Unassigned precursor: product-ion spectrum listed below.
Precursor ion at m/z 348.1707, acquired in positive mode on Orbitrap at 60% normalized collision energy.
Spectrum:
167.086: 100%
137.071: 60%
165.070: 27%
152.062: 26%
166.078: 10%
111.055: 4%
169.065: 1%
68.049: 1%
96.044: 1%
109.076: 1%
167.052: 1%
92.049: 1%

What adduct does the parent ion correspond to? [M+H]+. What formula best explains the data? C21H21N3O2. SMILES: Cc1ccc(=O)n(C(C)C(=O)NC(c2ccccc2)c2ccccc2)n1.
